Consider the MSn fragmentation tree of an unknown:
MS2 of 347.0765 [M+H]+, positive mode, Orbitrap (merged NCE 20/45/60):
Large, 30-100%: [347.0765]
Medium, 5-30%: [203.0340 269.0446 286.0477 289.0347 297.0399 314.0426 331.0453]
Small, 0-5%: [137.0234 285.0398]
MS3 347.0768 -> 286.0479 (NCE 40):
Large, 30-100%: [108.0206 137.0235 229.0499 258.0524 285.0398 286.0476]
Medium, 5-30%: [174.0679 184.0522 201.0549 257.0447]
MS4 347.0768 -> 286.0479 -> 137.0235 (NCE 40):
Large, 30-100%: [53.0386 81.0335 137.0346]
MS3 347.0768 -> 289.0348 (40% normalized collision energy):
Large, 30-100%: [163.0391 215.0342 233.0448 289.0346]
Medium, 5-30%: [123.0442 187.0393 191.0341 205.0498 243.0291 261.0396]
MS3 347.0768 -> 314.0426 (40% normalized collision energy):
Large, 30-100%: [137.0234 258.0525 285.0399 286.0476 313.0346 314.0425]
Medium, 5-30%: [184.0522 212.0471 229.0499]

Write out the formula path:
C17H15O8+ -(C2H5O2)-> C15H10O6+
C17H15O8+ -(C3H6O)-> C14H9O7+
C17H15O8+ -(CH5O)-> C16H10O7+
Identify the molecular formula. C17H14O8
2D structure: COc1c(O)cc2oc(-c3ccc(O)c(O)c3)c(OC)c(=O)c2c1O
Q: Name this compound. Axillarin
Predominant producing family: Asteraceae
